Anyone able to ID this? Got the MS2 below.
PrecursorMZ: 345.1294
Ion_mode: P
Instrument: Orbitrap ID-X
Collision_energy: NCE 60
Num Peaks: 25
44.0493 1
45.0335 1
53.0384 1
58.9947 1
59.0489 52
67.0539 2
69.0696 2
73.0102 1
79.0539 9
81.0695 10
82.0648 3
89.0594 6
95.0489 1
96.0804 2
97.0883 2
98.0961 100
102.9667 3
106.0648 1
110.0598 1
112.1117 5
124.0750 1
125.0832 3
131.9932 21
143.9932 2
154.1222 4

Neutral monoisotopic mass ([M+H]+): 345.1294 - 1.0073 = 344.1221 Da
Candidate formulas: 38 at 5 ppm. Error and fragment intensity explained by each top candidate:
C9H25N6O2PS2 +0.9 ppm, 99%
C11H20F3N4O3P -1.1 ppm, 98%
C15H24N2O3S2 -2.1 ppm, 100%
Given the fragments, C15H24N2O3S2 is the most plausible formula (-2.1 ppm; RDBE 5).
Main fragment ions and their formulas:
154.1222 C9H16NO+, loss of C6H9NO2S2
131.9932 C4H6NS2+, loss of C11H19NO3
125.0832 C7H11NO+, loss of C8H14NO2S2
112.1117 C7H14N+, loss of C8H11NO3S2
98.0961 C6H12N+, loss of C9H13NO3S2
89.0594 C4H9O2+, loss of C11H16N2OS2
81.0695 C6H9+, loss of C9H16N2O3S2
79.0539 C6H7+, loss of C9H18N2O3S2
59.0489 C3H7O+, loss of C12H18N2O2S2
Possible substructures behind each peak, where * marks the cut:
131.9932 *Sc1nc(C)cs1
125.0832 *CC1CCN(C(*)=O)CC1
98.0961 *CC1CCN(*)CC1
89.0594 *C(COC)OC
What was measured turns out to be COCC(OC)C(=O)N1CCC(CSc2nc(C)cs2)CC1, i.e. C15H24N2O3S2.
